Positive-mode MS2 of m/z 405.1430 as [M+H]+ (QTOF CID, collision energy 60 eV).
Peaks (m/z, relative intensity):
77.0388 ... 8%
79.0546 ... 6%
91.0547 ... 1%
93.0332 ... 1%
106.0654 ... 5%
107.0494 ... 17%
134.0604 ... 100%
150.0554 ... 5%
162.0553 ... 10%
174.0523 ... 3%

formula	C21H19F3N2O3
name	4-{3-oxo-3-[6-(trifluoromethyl)-1,2,3,4-tetrahydroquinolin-1-yl]propyl}-3,4-dihydro-2H-1,4-benzoxazin-3-one
smiles	O=C(CCN1C(=O)COc2ccccc21)N1CCCc2cc(C(F)(F)F)ccc21
